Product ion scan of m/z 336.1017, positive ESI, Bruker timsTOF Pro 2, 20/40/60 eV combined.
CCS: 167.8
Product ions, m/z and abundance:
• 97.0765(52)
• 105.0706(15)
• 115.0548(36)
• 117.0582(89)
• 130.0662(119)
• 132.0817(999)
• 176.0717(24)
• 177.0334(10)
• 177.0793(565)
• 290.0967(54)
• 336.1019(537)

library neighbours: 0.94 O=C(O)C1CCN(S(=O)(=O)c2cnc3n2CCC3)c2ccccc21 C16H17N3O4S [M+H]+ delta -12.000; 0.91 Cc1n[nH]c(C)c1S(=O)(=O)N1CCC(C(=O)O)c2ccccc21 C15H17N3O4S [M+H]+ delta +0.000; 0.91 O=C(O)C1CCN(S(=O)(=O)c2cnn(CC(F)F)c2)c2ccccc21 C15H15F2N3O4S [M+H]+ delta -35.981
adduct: [M+H]+
formula: C15H17N3O4S
groups: carboxylic acid; aniline nitrogen; sulfonamide; benzene ring; imidazole
smiles: Cc1nc(S(=O)(=O)N2CCC(C(=O)O)c3ccccc32)cn1C
